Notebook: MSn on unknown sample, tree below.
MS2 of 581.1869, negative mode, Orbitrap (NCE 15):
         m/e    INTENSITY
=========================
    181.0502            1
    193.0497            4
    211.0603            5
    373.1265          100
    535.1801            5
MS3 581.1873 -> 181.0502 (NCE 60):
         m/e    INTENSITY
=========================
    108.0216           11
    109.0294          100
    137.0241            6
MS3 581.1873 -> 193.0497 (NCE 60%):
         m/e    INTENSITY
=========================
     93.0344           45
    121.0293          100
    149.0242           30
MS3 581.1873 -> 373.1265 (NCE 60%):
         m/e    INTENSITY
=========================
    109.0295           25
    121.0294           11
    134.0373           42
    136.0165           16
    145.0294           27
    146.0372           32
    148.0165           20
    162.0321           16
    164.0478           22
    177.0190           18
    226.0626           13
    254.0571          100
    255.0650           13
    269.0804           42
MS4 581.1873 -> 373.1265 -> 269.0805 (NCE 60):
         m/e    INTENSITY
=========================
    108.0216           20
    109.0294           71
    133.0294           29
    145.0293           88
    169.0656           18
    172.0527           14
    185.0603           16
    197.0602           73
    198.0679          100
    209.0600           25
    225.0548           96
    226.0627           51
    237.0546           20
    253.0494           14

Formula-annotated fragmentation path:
C27H33O14- -(C18H24O10)-> C9H9O4-
C27H33O14- -(C17H24O10)-> C10H9O4-
C27H33O14- -(C7H12O7)-> C20H21O7-
Adduct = [M+HCOO]-
Formula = C26H32O12
Np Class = Shikimates and Phenylpropanoids / Lignans
Smiles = COc1cc(C2OCC3C(c4ccc(OC5OC(CO)C(O)C(O)C5O)c(OC)c4)OCC23O)ccc1O
Name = 8-Hydroxypinoresinol 4'-glucoside
Reported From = Valeriana prionophylla, Eucommia ulmoides
